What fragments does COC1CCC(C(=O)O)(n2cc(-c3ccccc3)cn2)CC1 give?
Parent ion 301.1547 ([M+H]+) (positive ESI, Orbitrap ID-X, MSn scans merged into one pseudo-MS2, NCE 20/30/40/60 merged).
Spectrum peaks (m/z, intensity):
{"mz": [51.0229, 65.0385, 77.0385, 79.0540, 81.0697, 91.0541, 95.0490, 97.0646, 104.0493, 107.0489, 111.0802, 117.0571, 118.0649, 125.0594, 145.0758, 157.0855, 223.1230, 255.1491, 269.1284, 301.1546],
 "ab": [3, 4, 4, 51, 7, 30, 13, 8, 3, 6, 6, 5, 30, 24, 100, 5, 39, 13, 40, 14]}
